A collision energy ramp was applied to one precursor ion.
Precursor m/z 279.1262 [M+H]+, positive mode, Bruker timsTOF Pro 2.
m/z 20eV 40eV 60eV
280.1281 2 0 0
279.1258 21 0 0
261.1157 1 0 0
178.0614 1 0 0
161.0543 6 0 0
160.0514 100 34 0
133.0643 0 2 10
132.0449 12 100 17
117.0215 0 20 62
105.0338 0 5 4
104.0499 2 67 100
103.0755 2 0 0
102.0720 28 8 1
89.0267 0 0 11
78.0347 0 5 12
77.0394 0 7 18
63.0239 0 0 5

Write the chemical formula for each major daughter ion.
102.0720 C5H9FN+
Molecular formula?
C13H15FN4O2
Annotation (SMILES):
C1C(F)CC(CO)N1C(=O)c1ccc2c(c1)nnn2C
